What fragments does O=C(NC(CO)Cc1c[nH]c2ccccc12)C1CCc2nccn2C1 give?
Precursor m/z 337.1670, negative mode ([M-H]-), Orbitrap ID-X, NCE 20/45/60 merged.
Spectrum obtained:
**>30%** 337.1664
**5-30%** 41.9981,82.0408,121.0769,146.0721,154.0660,164.0825,172.0763
**<5%** 80.0377,93.0455,106.0533,147.0560
